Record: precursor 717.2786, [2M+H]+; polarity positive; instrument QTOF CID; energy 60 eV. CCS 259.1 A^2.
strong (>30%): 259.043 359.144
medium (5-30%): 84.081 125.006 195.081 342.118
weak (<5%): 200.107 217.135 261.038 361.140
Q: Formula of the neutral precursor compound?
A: C19H22N2O3S
Q: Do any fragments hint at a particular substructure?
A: 84.081 = tetrahydropyridinium (piperidine type)
Q: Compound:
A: 1-{2-[(benzenesulfonyl)methyl]benzoyl}piperidin-3-amine
Q: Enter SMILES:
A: O=S(=O)(Cc1ccccc1C(=O)N1CCCC(N)C1)c1ccccc1
